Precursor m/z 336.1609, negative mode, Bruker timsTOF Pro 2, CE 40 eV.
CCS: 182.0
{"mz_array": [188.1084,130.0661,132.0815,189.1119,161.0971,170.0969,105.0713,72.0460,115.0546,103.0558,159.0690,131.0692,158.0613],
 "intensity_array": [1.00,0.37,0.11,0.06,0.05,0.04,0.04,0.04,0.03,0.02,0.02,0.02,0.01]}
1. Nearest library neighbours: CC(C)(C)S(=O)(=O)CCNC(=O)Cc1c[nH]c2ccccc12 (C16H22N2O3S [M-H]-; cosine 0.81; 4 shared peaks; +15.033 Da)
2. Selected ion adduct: [M-H]-
3. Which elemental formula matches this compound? C21H23NO3
4. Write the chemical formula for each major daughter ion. 188.1084 C12H14NO-; 170.0969 C12H12N-; 161.0971 C11H13O-; 132.0815 C9H10N-; 130.0661 C9H8N-; 115.0546 C9H7-; 105.0713 C8H9-; 72.0460 C3H6NO-
5. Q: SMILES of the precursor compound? Cc1ccc(CC(C)C(=O)N2CCc3ccc(C(=O)O)cc3C2)cc1
